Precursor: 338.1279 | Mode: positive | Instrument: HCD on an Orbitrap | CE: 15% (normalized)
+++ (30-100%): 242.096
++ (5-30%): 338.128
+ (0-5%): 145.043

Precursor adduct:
[M+H]+
What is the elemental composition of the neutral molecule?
C14H19N5O3S
Which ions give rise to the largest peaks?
242.096 C10H16N3O2S+
Top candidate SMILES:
Cc1nc(S(=O)(=O)N2CCCC(Oc3ncccn3)C2)cn1C
